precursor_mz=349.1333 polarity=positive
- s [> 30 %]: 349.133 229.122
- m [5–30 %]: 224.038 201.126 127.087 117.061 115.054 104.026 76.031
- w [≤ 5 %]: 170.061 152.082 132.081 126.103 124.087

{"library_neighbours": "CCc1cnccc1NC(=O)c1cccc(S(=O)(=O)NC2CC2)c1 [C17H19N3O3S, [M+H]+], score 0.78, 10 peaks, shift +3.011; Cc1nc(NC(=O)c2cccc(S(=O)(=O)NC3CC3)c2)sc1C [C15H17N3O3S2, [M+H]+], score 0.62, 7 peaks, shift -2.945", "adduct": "[M+H]+", "formula": "C16H20N4O3S", "groups": "amide; sulfonamide; benzene ring; pyrazole", "smiles": "Cc1nn(C)c(NC(=O)c2cccc(S(=O)(=O)NC3CC3)c2)c1C", "instrument": "Bruker timsTOF Pro 2", "collision_energy": "20/40/60 eV combined", "ccs": "188.1"}
